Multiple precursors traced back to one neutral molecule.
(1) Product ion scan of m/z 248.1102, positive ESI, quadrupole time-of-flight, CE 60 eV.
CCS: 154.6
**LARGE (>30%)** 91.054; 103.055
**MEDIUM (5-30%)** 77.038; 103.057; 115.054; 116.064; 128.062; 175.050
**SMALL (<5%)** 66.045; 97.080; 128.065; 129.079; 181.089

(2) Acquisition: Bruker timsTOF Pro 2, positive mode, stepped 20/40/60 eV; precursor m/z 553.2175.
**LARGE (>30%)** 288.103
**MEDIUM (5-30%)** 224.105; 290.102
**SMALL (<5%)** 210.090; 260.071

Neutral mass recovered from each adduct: 265.1135 from 248.1102 as [M+H-H2O]+, 265.1141 from 553.2175 as [2M+Na]+.
1. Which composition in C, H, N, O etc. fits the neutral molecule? C14H19NO2S
2. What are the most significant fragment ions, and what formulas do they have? from the [2M+Na]+ precursor, 288.103 C14H19NNaO2S+; 224.105 C13H15NNaO+
3. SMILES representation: c1cccc(C2(C(=O)NCCS(C)=O)CCC2)c1
